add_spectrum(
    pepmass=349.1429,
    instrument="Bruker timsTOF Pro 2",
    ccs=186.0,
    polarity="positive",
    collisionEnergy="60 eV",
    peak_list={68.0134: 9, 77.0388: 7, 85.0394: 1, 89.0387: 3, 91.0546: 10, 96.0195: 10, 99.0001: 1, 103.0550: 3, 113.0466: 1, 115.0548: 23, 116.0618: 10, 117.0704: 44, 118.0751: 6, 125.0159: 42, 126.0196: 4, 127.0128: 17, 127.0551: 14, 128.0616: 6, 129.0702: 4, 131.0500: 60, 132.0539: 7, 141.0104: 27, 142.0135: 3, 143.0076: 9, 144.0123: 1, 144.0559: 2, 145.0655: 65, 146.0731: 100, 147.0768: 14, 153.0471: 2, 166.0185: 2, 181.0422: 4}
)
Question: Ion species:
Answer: [M+H]+
Question: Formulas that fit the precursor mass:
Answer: C17H21ClN4O2 (+0.9 ppm), C12H21ClF4N4O (+4.7 ppm), C16H25ClO6 (+4.8 ppm); 81 CHNOPSFCl formulas within 10 ppm
Question: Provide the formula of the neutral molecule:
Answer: C17H21ClN4O2
Question: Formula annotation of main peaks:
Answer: 145.0655 C10H9O+, 141.0104 C7H6ClO+, 131.0500 C9H7O+, 127.0551 C10H7+, 125.0159 C7H6Cl+, 117.0704 C9H9+, 115.0548 C9H7+, 91.0546 C7H7+
Question: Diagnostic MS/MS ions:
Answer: 125.0159 = chlorobenzyl, 91.0546 = benzyl/tropylium, 77.0388 = phenyl
Question: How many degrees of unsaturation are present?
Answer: 9
Question: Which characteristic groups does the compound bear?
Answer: amide; benzene ring; aryl chloride
Question: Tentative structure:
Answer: CC(C)(C)n1cc(C(=O)NC2CCCOc3c(Cl)cccc32)nn1
